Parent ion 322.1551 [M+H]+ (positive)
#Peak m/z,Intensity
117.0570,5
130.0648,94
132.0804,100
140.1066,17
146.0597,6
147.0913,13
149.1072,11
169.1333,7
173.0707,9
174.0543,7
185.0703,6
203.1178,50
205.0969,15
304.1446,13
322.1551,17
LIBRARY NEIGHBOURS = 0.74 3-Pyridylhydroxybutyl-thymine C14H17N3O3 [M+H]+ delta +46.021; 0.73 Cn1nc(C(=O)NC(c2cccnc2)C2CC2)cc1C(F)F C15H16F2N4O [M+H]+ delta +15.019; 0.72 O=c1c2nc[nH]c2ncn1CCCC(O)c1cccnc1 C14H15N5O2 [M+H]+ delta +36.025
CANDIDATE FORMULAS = C19H19N3O2 (+0.3 ppm), C14H22F3N3S (-2.6 ppm), C16H20FN3O3 (-3.3 ppm), C14H19F4N3O (+4.4 ppm); 17 CHNOPSFCl formulas within 5 ppm
FORMULA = C19H19N3O2
SMILES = O=C(C1CC(c2ccccc2)=NO1)N1CCCC1c1cccnc1
INSTRUMENT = Orbitrap ID-X
COLLISION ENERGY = 30% (normalized)
